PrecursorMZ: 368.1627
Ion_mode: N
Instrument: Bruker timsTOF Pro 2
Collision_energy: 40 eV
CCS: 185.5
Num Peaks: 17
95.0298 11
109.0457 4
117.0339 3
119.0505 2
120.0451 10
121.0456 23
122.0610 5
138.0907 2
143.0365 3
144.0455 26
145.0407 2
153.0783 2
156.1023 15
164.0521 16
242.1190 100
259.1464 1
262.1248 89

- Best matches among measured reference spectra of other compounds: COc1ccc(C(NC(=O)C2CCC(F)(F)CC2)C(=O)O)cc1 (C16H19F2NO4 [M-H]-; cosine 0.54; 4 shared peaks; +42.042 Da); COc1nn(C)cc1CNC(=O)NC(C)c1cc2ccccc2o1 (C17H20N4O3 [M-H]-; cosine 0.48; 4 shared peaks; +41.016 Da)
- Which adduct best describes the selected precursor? [M-H]-
- Identify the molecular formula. C20H23N3O4
- What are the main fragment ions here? 242.1190 C15H16NO2-; 164.0521 C12H6N-; 156.1023 C8H14NO2-; 144.0455 C9H6NO-; 120.0451 C7H6NO-
- Inferred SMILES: Cc1c(C(=O)O)cnn1-c1ccc(C(=O)NC2CCCC3OCCC23)cc1
